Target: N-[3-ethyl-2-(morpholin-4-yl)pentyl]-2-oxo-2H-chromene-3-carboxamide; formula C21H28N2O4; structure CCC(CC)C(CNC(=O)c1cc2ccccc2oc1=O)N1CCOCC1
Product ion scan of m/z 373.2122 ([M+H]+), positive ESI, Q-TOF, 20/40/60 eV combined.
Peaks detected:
- Major (>30%): 173.0243 373.2133
- Moderate (5-30%): 286.1442 190.0509 202.0507 101.0392
- Minor (<5%): 88.0763 145.0294 89.0392 97.1019
